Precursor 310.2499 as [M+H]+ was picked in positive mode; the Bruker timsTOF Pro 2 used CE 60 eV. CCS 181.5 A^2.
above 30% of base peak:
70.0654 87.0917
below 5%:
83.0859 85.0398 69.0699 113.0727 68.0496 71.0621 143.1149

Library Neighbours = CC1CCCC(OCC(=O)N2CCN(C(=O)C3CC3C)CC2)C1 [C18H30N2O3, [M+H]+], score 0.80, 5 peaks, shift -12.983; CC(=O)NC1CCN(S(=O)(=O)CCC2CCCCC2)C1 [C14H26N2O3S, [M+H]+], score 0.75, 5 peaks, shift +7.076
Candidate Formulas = C17H31N3O2 (+3.2 ppm), C12H32ClN7 (+6.0 ppm), C12H29F2N7 (-8.5 ppm), C22H31N (-9.8 ppm); 7 CHNOPSFCl formulas within 10 ppm
Formula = C17H31N3O2
Precursor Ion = C17H32N3O2+
Fragments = 87.0917 C4H11N2+, 83.0859 C6H11+, 70.0654 C4H8N+
Diagnostic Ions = 70.0654 = pyrrolinium (proline/pyrrolidine immonium)
Smiles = CCC(=O)N1CCC(NC(=O)NC(C)CC2CCCCC2)C1
